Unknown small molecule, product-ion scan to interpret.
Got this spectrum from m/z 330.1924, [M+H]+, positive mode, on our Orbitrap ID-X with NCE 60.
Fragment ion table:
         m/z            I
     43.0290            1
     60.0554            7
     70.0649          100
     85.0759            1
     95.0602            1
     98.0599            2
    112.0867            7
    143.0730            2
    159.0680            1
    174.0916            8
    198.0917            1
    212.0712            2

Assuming [M+H]+, what neutral mass results? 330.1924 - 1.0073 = 329.1851 Da.
13 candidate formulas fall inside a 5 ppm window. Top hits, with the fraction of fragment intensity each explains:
C17H23N5O2 -0.2 ppm, 100%
C9H25ClFN9O -1.0 ppm, 90%
C12H24ClN9 +2.4 ppm, 95%
C14H24FN5O3 -3.6 ppm, 93%
m/z 212.0712 unexplained by C12H24ClN9; explained by C17H23N5O2 as C13H10NO2+.
Chosen: C17H23N5O2. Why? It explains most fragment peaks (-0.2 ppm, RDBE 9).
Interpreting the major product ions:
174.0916 C11H12NO+, loss of C6H12N4O
112.0867 C5H10N3+, loss of C12H14N2O2
70.0649 C4H8N+, loss of C13H16N4O2
60.0554 CH6N3+, loss of C16H18N2O2
The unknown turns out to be H-Arg-4MbetaNA; its formula is C17H23N5O2 and its SMILES is COc1cc(NC(=O)C(N)CCCN=C(N)N)cc2ccccc12.
